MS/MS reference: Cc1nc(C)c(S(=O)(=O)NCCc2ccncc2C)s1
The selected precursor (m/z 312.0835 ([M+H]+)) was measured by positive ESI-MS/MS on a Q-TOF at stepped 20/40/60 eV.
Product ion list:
big peaks (over 30%) | 312.084 [C13H18N3O2S2+],108.081 [C7H10N+],120.082 [C8H10N+],175.984 [C5H6NO2S2+]
mid-size peaks (5 to 30%) | 107.074 [C7H9N+],70.995,112.022 [C5H6NS+]
small peaks (up to 5%) | 92.050 [C6H6N+],106.066 [C7H8N+],93.058 [C6H7N+],177.980
CCS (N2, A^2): 170.7
